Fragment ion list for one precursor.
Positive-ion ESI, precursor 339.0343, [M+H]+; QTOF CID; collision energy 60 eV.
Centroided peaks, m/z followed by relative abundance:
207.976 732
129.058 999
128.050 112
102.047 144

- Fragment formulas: 207.976 C9H7BrN+; 129.058 C9H7N+; 128.050 C9H6N+
- Identify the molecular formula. C14H15BrN2O3
- Candidate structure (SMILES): COC(=O)C(C)NC(=O)Cc1c[nH]c2ccc(Br)cc12
